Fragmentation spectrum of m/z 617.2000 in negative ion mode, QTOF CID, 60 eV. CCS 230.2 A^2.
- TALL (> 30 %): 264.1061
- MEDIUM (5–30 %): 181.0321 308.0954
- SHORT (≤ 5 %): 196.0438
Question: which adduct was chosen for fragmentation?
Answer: [2M-H]-
Question: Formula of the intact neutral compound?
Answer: C15H19NO4S
Question: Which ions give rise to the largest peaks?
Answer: 308.0954 C15H18NO4S-; 264.1061 C14H18NO2S-; 196.0438 C9H10NO2S-; 181.0321 C9H9O2S-
Question: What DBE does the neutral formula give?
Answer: 7
Question: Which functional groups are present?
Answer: carboxylic acid; sulfonamide; benzene ring; piperidine
Question: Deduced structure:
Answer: O=C(O)C1CCCN(S(=O)(=O)c2ccc3c(c2)CCC3)C1
Question: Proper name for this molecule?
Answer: 1-(2,3-dihydro-1H-indene-5-sulfonyl)piperidine-3-carboxylic acid
